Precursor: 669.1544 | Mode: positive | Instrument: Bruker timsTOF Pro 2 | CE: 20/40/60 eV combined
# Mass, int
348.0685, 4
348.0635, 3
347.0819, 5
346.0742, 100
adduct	[2M+Na]+
neutral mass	323.0827
formula	C15H17NO5S
precursor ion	C30H34N2NaO10S2+
smiles	c1cc(CN(C)S(=O)(=O)c2cccc(C(=O)OC)c2)c(C)o1
name	methyl 3-{methyl[(2-methylfuran-3-yl)methyl]sulfamoyl}benzoate
